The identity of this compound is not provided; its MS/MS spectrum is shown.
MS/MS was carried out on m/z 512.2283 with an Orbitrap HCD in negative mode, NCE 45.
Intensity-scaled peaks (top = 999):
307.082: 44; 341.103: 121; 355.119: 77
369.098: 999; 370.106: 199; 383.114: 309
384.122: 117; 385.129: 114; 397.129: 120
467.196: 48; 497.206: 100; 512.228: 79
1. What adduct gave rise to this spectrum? [M-H]-
2. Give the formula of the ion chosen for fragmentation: C29H30N5O4-
3. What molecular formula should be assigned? C29H31N5O4
4. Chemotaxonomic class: Anilides
5. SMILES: COc1cc2c(Nc3ccc(NC(=O)c4ccccc4)cc3)ncnc2cc1OCCCN1CCOCC1
